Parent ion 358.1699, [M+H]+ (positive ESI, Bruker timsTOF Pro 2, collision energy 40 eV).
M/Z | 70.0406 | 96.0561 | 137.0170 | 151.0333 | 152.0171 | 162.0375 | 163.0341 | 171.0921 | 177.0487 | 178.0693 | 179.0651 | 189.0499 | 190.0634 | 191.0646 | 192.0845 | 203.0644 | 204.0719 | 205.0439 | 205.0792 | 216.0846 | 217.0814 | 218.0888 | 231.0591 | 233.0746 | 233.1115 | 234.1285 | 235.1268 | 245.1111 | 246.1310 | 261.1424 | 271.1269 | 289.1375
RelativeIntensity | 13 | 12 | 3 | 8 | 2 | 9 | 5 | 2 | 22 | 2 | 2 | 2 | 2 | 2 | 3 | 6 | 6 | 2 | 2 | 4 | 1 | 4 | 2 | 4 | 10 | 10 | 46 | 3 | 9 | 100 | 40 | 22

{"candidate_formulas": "C10H25ClFN9S (0.0 ppm), C18H23N5OS (+0.8 ppm), C15H24FN5O2S (-2.4 ppm), C15H21F6N3 (-3.8 ppm), C15H29F2NO2S2 (+5.2 ppm); 52 CHNOPSFCl formulas within 10 ppm", "formula": "C18H23N5OS", "smiles": "CC(C(=O)Nc1sc2c(c1C#N)CCC(C(C)(C)C)C2)n1cncn1"}
